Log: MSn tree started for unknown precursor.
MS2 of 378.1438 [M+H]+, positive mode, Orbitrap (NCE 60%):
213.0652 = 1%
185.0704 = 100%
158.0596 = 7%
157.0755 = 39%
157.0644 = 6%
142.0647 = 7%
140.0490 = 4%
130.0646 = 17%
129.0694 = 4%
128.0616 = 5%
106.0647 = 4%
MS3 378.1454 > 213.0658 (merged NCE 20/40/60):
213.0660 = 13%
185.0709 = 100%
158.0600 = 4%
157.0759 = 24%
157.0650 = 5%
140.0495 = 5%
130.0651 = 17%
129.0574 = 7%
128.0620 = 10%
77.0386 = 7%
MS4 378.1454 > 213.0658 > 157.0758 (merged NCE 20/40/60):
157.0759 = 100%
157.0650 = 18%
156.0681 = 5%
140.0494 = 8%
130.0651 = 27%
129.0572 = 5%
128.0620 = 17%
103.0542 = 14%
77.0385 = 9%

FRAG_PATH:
C21H20N3O4+ -(C9H11NO2)-> C12H9N2O2+ -(C2O2)-> C10H9N2+
Q: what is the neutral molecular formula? C21H19N3O4. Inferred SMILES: O=C(Cn1nc(-c2ccccc2)ccc1=O)NC(Cc1ccccc1)C(=O)O.
